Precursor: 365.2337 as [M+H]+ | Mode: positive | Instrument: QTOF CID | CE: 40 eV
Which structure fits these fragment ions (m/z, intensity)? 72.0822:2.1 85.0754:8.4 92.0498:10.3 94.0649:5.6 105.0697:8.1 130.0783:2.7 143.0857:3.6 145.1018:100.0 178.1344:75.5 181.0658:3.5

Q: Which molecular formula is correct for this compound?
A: C22H28N4O
Q: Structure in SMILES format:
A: Cc1ccc2c(c1)C(NC(=O)N1CCN(Cc3cccnc3)CC1)CCC2
